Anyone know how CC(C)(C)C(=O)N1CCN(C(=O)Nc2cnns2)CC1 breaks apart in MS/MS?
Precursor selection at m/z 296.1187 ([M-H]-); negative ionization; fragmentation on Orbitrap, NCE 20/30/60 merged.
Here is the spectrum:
-----
70.983 | 1000
296.118 | 867
268.112 | 607
41.998 | 226
141.012 | 99
225.106 | 89
57.975 | 67
140.005 | 65
97.970 | 57
128.108 | 45
100.076 | 45
-----
